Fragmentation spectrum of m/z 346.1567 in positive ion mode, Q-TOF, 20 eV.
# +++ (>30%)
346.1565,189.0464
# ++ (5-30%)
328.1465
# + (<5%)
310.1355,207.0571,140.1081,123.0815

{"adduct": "[M+H]+", "neutral_mass": "345.1489", "formula": "C18H20FN3O3", "smiles": "O=C(O)CCC1CCCCN1C(=O)c1ccn(-c2cccc(F)c2)n1", "name": "3-{1-[1-(3-fluorophenyl)-1H-pyrazole-3-carbonyl]piperidin-2-yl}propanoic acid"}
